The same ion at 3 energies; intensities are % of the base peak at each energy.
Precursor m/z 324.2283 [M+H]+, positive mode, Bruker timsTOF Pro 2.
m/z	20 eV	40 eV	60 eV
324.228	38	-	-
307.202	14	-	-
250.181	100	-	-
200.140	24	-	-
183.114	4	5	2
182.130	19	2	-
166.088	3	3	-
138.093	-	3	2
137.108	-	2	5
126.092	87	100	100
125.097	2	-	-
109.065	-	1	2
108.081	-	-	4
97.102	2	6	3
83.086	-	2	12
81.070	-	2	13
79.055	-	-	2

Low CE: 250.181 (C15H24NO2+) most intense. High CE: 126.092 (C7H12NO+) most intense.
{"fragments": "307.202 C17H27N2O3+, 250.181 C15H24NO2+, 200.140 C9H18N3O2+, 182.130 C9H16N3O+, 126.092 C7H12NO+, 83.086 C6H11+, 81.070 C6H9+", "formula": "C17H29N3O3", "smiles": "NC(=O)CNC(=O)C1CCC(NC(=O)CC2CCCCC2)CC1"}
